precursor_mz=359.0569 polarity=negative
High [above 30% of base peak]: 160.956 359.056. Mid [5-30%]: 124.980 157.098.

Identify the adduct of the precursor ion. [M-H]-. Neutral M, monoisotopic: 360.0644. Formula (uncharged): C15H18Cl2N2O4. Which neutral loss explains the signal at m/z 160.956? C9H14N2O3. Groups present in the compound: carboxylic acid, amide, tertiary amine, benzene ring, piperazine, aryl chloride. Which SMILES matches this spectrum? CC(C(=O)O)N1CCN(C(=O)COc2ccc(Cl)cc2Cl)CC1. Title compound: 2-{4-[2-(2,4-dichlorophenoxy)acetyl]piperazin-1-yl}propanoic acid. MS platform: Bruker timsTOF Pro 2. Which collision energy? stepped 20/40/60 eV. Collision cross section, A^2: 194.8.
